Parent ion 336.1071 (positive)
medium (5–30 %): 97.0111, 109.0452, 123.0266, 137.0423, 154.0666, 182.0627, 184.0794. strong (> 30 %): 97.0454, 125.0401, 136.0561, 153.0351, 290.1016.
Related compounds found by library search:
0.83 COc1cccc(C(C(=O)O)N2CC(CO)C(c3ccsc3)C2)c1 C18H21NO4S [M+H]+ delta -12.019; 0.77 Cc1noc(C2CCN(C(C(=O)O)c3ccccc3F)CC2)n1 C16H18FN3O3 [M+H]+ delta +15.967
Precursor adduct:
[M+H]+
Neutral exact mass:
335.0991
Formula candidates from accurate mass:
C17H18FNO3S (+2.0 ppm), C9H22NO10P (+5.0 ppm), C15H15F2N5S (-5.4 ppm), C17H15F2NO4 (+8.7 ppm); 73 CHNOPSFCl formulas within 10 ppm
Molecular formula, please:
C17H18FNO3S
Assign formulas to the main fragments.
290.1016 C16H17FNOS+; 184.0794 C9H14NOS+; 153.0351 C8H6FO2+; 136.0561 C8H7FN+; 125.0401 C7H6FO+; 123.0266 C7H7S+; 109.0452 C7H6F+; 97.0454 C6H6F+
Which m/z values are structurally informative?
109.0452 = fluorobenzyl
Connectivity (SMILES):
O=C(O)C(c1ccccc1F)N1CC(CO)C(c2ccsc2)C1
Instrument:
Bruker timsTOF Pro 2
CE:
40 eV
CCS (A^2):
174.2
